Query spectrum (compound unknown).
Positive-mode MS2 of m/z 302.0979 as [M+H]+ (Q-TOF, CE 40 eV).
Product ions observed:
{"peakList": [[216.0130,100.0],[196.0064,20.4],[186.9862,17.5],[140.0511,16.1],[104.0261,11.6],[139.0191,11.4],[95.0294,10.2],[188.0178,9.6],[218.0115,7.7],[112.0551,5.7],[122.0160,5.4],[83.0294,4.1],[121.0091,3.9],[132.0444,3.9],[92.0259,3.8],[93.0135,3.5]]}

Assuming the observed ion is [M+H]+, M is 302.0979 - 1.0073 = 301.0906 Da.
Searched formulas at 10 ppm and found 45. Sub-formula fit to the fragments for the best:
C12H14ClF2N5 +0.1 ppm, 93%
C12H16FN3O3S +3.3 ppm, 97%
C7H17ClFN7OS +6.1 ppm, 82%
C15H15N3O2S +7.1 ppm, 82%
Fragment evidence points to C12H16FN3O3S; deviation +3.3 ppm, 6 rings plus double bonds.
Explaining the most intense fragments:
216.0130 C8H7FNO3S+, loss of C4H10N2
196.0064 C8H6NO3S+, loss of C4H11FN2
188.0178 C7H7FNO2S+, loss of C5H10N2O
186.9862 C7H4FO3S+, loss of C5H13N3
132.0444 C8H6NO+, loss of C4H11FN2O2S
121.0091 C7H2FO+, loss of C5H15N3O2S
95.0294 C6H4F+, loss of C6H13N3O3S
Q: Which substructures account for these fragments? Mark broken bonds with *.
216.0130 *C(=O)c1ccc(F)c(S(=O)(=O)NC)c1
196.0064 *C(=O)c1ccc(*)c(S(=O)(=O)NC)c1
188.0178 *c1ccc(F)c(S(=O)(=O)NC)c1
186.9862 *C(=O)c1ccc(F)c(S(*)(=O)=O)c1
The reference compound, CNS(=O)(=O)c1cc(C(=O)N2CCNCC2)ccc1F, has the formula C12H16FN3O3S.
